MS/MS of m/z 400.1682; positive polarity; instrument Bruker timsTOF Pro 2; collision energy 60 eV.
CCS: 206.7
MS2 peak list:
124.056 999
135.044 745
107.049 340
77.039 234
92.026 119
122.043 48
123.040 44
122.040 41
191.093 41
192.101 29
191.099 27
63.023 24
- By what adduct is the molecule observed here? [M+H]+
- What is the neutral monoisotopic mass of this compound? 399.1594
- State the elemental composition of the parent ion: C21H23FN3O4+
- What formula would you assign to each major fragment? 135.044 C8H7O2+, 124.056 C7H7FN+, 122.040 C7H5FN+, 107.049 C7H7O+
- Ion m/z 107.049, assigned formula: C7H7O+
- To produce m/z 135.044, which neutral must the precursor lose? C13H16FN3O2
- Diagnostic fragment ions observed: 135.044 = methylenedioxybenzyl or methoxybenzoyl
- Deduce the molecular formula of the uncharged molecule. C21H22FN3O4
- Unsaturation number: 12
- Substructure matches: amide; lactam; methoxy; benzene ring; aryl fluoride
- Give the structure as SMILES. COc1cccc(C(=O)NCC(=O)N(C)C2CCN(c3ccccc3F)C2=O)c1
